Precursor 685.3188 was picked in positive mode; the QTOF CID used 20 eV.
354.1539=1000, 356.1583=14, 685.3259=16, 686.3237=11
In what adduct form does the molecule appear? [2M+Na]+. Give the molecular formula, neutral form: C16H21N5O3. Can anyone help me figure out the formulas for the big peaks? 354.1539 C16H21N5NaO3+. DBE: 9.
